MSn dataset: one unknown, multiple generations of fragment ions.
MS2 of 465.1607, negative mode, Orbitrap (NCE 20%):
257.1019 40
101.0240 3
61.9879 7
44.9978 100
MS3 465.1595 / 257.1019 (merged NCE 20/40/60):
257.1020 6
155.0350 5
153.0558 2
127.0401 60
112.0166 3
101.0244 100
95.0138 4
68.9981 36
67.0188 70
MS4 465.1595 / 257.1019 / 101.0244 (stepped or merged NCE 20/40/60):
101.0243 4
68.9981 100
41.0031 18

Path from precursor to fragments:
C19H29O13-, minus C7H12O7 gives C12H17O6-, minus C8H12O3 gives C4H5O3-
1. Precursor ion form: [M+HCOO]-
2. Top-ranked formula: C18H28O11
3. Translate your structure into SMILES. COC(=O)C1=COC(OC2OC(CO)C(O)C(O)C2O)C2C(C)OC(OC)CC12
